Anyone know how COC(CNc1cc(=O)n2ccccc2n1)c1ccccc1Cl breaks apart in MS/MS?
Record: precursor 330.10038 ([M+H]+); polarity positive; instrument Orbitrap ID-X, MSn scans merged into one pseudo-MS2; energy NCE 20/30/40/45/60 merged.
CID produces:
**abundant (above 30% of base peak)** 330.10061 [C17H17ClN3O2+]; 298.07446 [C16H13ClN3O+]; 145.03969 [C8H5N2O+]; 137.01518 [C8H6Cl+]; 96.04427; 95.06030
**less abundant (5-30%)** 154.04182 [C8H9ClN+]; 78.03376
